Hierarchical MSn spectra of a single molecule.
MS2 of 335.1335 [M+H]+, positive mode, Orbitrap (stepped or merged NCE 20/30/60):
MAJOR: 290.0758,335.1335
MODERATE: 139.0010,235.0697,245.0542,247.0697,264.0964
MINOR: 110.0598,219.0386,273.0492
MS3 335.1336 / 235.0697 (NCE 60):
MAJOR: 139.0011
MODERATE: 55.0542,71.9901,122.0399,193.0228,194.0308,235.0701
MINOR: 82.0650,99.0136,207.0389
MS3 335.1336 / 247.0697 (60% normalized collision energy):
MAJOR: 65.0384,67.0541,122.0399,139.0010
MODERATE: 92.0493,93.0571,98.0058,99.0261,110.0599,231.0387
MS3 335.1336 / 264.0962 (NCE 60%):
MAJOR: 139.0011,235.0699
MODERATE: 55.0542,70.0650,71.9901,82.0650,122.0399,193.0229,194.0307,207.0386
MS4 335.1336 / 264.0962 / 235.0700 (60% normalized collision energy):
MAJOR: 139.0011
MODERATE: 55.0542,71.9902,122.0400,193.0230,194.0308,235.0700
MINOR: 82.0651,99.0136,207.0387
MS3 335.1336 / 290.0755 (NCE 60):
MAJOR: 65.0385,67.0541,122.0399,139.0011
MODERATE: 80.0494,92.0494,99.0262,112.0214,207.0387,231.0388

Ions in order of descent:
C16H20FN4OS+, minus C4H8N2O gives C12H12FN2S+
C16H20FN4OS+, minus C3H8N2O gives C13H12FN2S+
C16H20FN4OS+, minus C3H5NO gives C13H15FN3S+, minus CH3N gives C12H12FN2S+
C16H20FN4OS+, minus C2H7N gives C14H13FN3OS+
1. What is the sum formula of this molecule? C16H19FN4OS
2. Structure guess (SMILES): CCNC(=O)N1CCCC(c2nnc(-c3ccccc3F)s2)C1
